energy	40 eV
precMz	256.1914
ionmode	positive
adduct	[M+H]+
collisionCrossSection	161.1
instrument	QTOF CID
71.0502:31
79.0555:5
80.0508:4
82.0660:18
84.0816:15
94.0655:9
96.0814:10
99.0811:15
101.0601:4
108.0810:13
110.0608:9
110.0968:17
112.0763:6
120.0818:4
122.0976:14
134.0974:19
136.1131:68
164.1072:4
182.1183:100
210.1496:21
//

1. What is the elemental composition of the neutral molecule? C14H25NO3
2. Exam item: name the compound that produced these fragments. ethyl 1-(3-ethoxycyclobutyl)piperidine-3-carboxylate
3. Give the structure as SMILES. CCOC(=O)C1CCCN(C2CC(OCC)C2)C1
